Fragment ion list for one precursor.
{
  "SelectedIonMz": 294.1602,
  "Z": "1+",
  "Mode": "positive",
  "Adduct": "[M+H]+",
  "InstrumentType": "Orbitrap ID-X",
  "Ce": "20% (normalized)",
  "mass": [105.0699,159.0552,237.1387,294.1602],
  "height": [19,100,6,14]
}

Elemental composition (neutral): C18H19N3O
Functional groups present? amide, benzene ring, pyridine, pyrazole
Assigned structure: Cc1cccc(CN(C)C(=O)c2cnn3ccc(C)cc23)c1
